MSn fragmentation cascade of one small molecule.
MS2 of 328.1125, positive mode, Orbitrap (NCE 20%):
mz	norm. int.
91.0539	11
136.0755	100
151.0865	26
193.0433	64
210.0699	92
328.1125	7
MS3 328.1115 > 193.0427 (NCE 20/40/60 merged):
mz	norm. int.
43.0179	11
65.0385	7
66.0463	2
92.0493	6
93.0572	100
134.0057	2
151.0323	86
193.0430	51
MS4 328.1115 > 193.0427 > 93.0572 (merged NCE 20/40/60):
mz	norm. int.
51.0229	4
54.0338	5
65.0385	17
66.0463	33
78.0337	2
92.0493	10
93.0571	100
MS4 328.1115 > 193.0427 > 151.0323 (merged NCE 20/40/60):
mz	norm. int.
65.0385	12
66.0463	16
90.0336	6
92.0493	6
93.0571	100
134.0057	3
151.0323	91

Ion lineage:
C17H18N3O2S+ -(C8H9NO)-> C9H9N2OS+ -(C3H2NOS)-> C6H7N+
C17H18N3O2S+ -(C8H9NO)-> C9H9N2OS+ -(C2H2O)-> C7H7N2S+
{"adduct": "[M+H]+", "formula": "C17H17N3O2S", "smiles": "CC(=O)Nc1cccc(NC(=S)NC(=O)Cc2ccccc2)c1"}
